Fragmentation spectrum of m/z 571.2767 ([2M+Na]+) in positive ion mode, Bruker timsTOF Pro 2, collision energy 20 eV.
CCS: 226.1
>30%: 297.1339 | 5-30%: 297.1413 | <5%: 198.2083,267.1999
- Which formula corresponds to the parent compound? C14H18N4O2
